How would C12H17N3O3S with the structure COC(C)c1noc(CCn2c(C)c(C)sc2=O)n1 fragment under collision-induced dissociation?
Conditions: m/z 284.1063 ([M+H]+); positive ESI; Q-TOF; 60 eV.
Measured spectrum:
mz_array = np.array([70.029, 85.012, 87.027, 97.040, 102.038, 114.037, 115.008, 123.056, 130.033])
intensity_array = np.array([29, 116, 98, 30, 100, 180, 22, 164, 1000])
ann = ["", "", "", "C4H5N2O+", "C4H8NS+", "C5H8NS+", "C4H5NOS+", "C6H7N2O+", "C5H8NOS+"]
CCS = 160.9
